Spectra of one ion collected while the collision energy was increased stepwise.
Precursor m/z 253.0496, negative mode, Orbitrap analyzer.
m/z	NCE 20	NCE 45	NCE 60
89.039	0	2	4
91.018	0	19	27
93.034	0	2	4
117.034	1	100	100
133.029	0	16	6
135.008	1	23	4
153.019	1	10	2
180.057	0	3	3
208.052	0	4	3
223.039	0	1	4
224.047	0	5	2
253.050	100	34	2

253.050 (C15H9O4-) is most intense at low collision energy but is overtaken by 117.034 (C8H5O-) at high collision energy.
Question: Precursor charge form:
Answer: [M-H]-
Question: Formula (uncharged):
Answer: C15H10O4
Question: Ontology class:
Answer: Flavonoids / Flavones
Question: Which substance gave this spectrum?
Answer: 7,4'-Dihydroxyflavone
Question: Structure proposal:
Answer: O=c1cc(-c2ccc(O)cc2)oc2cc(O)ccc12
